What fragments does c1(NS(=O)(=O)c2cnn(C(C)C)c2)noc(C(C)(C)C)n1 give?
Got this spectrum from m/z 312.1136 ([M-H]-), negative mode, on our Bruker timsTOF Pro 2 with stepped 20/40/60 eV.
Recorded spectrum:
<MZ>67.030 109.077 139.075 170.998 173.039 213.045 312.113</MZ>
<relInt>2 77 3 13 95 63 100</relInt>
<label>"C3H3N2-" "C6H9N2-" "" "" "C6H9N2O2S-" "" "C12H18N5O3S-"</label>
